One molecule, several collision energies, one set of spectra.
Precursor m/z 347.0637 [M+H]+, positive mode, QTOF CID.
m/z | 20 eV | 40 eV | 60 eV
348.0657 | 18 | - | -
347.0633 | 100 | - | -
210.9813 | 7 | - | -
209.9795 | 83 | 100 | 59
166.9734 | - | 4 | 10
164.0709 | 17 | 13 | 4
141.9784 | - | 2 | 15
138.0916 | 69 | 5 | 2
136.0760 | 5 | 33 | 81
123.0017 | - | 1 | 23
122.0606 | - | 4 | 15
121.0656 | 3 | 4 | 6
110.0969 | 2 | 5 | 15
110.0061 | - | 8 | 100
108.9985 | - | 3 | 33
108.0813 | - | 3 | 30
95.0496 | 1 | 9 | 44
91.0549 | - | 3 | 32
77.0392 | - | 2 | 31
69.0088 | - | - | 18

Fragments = 209.9795 C7H4N3OS2+; 164.0709 C9H10NO2+; 138.0916 C8H12NO+; 136.0760 C8H10NO+; 122.0606 C7H8NO+; 110.0969 C7H12N+; 108.0813 C7H10N+; 95.0496 C6H7O+
Formula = C15H14N4O2S2
Smiles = c1sccc1-c1nnc(NC(=O)N2CCCc3occc3C2)s1
Name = N-[5-(thiophen-3-yl)-1,3,4-thiadiazol-2-yl]-4H,5H,6H,7H,8H-furo[3,2-c]azepine-5-carboxamide
